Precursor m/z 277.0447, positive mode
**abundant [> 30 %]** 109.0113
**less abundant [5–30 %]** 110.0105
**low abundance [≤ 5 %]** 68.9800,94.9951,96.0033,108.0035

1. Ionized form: [M+H]+
2. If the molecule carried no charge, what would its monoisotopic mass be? 276.0369
3. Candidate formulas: C13H9FN2O2S (+2.0 ppm), C11H11F2O4P (+4.1 ppm), C8H12N4O3S2 (+8.5 ppm); 51 CHNOPSFCl formulas within 10 ppm
4. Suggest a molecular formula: C13H9FN2O2S
5. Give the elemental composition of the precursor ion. C13H10FN2O2S+
6. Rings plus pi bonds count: 10
7. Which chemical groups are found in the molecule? pyridine, thiophene, aryl fluoride
8. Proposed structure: C(c1coc(-c2cccs2)n1)n1cc(F)ccc1=O
9. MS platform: Bruker timsTOF Pro 2
10. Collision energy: 60 eV
11. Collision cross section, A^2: 155.1
